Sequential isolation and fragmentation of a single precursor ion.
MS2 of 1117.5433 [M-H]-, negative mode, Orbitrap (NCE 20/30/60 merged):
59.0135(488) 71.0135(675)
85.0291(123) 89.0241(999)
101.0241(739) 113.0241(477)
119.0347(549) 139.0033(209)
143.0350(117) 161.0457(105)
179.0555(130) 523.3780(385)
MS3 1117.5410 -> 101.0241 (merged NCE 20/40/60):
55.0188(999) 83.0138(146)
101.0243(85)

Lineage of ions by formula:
C54H85O24- -(C50H80O21)-> C4H5O3-
1. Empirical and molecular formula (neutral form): C54H86O24
2. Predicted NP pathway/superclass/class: Terpenoids > Triterpenoids > Oleanane triterpenoids
3. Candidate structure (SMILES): CC1(C)CCC2(C(=O)OC3OC(CO)C(O)C(O)C3O)CCC3(C)C(=CCC4C5(C)CCC(OC6OC(C(=O)O)C(OC7OC(CO)C(O)C(O)C7O)C(O)C6OC6OC(CO)C(O)C(O)C6O)C(C)(C)C5CCC43C)C2C1
4. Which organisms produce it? Polyscias fruticosa
